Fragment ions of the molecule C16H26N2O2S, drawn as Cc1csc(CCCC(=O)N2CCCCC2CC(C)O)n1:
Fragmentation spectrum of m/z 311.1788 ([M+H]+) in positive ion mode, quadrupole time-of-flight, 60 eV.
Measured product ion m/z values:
| m/z | rel. int. |
|---|---|
| 68.0492 | 2 |
| 70.9949 | 2 |
| 72.0029 | 4 |
| 73.0107 | 8 |
| 84.0809 | 13 |
| 112.0218 | 43 |
| 113.0292 | 14 |
| 126.0376 | 3 |
| 126.1274 | 4 |
| 140.0532 | 100 |
| 142.0496 | 6 |
| 168.0474 | 4 |
